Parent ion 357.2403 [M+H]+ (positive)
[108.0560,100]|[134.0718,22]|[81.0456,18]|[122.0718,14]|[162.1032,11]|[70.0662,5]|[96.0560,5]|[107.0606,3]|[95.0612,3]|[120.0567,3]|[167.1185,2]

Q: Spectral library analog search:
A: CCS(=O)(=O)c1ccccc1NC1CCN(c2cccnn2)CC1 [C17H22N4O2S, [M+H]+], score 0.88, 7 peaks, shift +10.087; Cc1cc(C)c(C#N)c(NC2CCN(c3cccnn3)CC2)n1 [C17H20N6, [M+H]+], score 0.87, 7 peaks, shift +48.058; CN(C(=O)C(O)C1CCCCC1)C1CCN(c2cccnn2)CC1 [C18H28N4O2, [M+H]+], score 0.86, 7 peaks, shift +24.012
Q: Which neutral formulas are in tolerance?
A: C19H28N6O (+1.6 ppm), C19H36N2S2 (+2.9 ppm), C14H28F4N6 (+5.2 ppm), C18H35F3OS (-8.6 ppm); 27 CHNOPSFCl formulas within 10 ppm
Q: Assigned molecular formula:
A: C19H28N6O
Q: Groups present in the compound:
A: secondary amine; piperidine; pyrazole
Q: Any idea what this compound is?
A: N-{[(2R,3S)-2-(1-methyl-1H-pyrazol-5-yl)oxan-3-yl]methyl}-1-(pyridazin-3-yl)piperidin-4-amine
Q: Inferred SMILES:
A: C1CN(c2cccnn2)CCC1NCC1CCCOC1c1ccnn1C
Q: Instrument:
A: Bruker timsTOF Pro 2
Q: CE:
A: 60 eV
Q: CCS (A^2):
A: 179.4
